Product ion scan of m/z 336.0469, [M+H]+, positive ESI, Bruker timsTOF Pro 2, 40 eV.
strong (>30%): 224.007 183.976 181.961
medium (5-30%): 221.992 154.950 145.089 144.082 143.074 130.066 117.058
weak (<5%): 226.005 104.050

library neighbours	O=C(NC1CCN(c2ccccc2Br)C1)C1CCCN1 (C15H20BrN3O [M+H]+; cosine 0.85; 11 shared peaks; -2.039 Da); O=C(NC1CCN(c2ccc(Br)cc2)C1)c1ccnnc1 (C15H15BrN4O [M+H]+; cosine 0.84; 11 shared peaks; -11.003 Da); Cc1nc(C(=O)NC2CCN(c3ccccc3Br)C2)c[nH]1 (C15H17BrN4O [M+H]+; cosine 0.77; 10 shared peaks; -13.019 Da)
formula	C13H14BrN5O
fragments	224.007 C10H11BrN+; 183.976 C7H7BrN+; 181.961 C7H5BrN+
smiles	O=C(NC1CCN(c2ccccc2Br)C1)c1c[nH]nn1
